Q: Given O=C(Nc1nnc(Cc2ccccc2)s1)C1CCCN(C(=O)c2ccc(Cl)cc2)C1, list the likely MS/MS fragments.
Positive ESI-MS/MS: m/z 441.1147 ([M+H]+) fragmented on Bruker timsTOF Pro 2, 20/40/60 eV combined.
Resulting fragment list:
**Tall (> 30 %)** 138.9952 441.1153
**Medium (5–30 %)** 111.0001 192.0597 222.0688 250.0633
**Short (≤ 5 %)** 330.0461
CCS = 206.0
